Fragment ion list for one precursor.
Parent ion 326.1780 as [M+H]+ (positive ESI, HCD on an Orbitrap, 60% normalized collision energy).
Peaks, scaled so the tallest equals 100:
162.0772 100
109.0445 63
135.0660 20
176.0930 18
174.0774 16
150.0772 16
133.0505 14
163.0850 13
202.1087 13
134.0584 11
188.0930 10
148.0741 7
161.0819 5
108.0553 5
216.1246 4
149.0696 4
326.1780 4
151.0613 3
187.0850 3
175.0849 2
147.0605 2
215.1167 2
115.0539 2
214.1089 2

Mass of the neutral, [M+H]+ basis: 326.1780 - 1.0073 = 325.1707 Da
12 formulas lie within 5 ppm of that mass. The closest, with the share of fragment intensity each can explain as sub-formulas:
C18H20FN5 +1.4 ppm, 99%
C15H21F2N5O -2.1 ppm, 99%
C10H24FN7O2S +3.4 ppm, 7%
C17H25ClFN3 -4.2 ppm, 21%
Tie-break: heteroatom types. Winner C18H20FN5 (+1.4 ppm, RDBE 11); runner-up C15H21F2N5O needs more element kinds.
Subformula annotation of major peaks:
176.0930 C8H10N5+, loss of C10H11F
174.0774 C8H8N5+, loss of C10H13F
162.0772 C7H8N5+, loss of C11H13F
135.0660 C6H7N4+, loss of C12H14FN
109.0445 C7H6F+, loss of C11H15N5; fluorobenzyl
Rough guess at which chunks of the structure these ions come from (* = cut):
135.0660 *c1ncnc2c1ncn2C
109.0445 *Cc1ccc(F)cc1
Assigned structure Cn1cnc2c(N3CCC(Cc4ccc(F)cc4)CC3)ncnc21; molecular formula C18H20FN5.
